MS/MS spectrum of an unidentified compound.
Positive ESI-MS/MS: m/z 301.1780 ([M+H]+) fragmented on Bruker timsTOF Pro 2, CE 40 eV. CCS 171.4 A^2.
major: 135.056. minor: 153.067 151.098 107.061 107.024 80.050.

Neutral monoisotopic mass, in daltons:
300.1699
Which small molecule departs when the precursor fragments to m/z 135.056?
C8H14N4
Which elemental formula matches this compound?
C15H20N6O
Functional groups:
amide, imidazole, pyrimidine
Proper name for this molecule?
N-{[2-(dimethylamino)pyrimidin-4-yl]methyl}-N-methyl-5H,6H,7H-pyrrolo[1,2-a]imidazole-2-carboxamide
Compound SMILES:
CN(Cc1ccnc(N(C)C)n1)C(=O)c1cn2c(n1)CCC2
